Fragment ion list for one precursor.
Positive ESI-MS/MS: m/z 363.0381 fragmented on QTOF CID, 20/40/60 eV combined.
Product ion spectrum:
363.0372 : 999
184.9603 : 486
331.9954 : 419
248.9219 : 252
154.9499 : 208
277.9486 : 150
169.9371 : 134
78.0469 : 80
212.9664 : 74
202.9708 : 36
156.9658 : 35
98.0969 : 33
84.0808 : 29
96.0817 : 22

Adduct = [M+H]+
Neutral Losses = CH5N (methylamine) to 331.9954
Formula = C13H19BrN2O3S
Smiles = O(C)c1cc(S(=O)(=O)N2CCCC2CNC)ccc1Br
Name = {[1-(4-bromo-3-methoxybenzenesulfonyl)pyrrolidin-2-yl]methyl}(methyl)amine
